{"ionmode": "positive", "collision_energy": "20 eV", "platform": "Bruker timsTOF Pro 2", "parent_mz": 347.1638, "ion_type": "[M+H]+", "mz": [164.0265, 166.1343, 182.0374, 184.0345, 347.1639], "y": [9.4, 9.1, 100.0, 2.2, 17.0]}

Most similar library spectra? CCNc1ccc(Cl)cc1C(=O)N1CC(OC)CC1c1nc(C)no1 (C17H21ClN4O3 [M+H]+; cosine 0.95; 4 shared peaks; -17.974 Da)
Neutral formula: C18H23ClN4O
For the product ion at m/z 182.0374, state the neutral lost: C9H15N3
Which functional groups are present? amide, aniline nitrogen, benzene ring, piperidine, pyrazole, aryl chloride
Deduced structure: n1(C)nccc1C1CCN(C(=O)c2cc(Cl)ccc2NCC)CC1
